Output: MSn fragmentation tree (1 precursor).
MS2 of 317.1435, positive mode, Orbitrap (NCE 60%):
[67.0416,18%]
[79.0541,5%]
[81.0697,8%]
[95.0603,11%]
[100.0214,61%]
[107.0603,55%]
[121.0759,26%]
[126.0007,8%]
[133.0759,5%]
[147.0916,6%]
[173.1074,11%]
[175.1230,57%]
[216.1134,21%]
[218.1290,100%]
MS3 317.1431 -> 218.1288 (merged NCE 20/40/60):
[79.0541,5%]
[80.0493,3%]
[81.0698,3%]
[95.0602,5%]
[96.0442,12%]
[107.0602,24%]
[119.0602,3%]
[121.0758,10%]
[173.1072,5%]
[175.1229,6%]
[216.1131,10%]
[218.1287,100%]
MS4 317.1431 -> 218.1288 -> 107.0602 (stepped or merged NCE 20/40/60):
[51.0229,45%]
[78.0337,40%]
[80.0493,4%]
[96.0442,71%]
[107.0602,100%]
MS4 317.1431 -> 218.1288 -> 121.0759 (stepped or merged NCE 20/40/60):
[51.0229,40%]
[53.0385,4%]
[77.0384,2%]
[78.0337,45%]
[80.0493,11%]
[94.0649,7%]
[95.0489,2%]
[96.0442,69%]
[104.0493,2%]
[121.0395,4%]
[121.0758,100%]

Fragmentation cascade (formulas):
C16H21N4OS+ -(C4H5NS)-> C12H16N3O+ -(C6H9NO)-> C6H7N2+
C16H21N4OS+ -(C4H5NS)-> C12H16N3O+ -(C5H7NO)-> C7H9N2+
- PRECURSOR_TYPE: [M+H]+
- What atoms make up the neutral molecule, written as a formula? C16H20N4OS
- Write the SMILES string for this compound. O=C(NCC1CCN(c2ccccn2)CC1)Nc1cccs1
